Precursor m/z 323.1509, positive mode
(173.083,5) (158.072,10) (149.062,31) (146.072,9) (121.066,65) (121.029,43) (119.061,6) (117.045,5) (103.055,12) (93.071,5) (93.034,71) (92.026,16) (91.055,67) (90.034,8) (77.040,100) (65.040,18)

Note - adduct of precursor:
[M+H]+
Neutral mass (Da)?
322.1430
Based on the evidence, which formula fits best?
C18H18N4O2
Can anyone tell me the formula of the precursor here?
C18H19N4O2+
Determine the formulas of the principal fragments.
121.066 C8H9O+; 121.029 C7H5O2+; 93.034 C6H5O+; 91.055 C7H7+; 77.040 C6H5+
Connectivity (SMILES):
CCOc1cccc(C(=O)Nc2cccc(-c3ncn(C)n3)c2)c1
MS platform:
Bruker timsTOF Pro 2
Which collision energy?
60 eV
CCS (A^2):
190.7
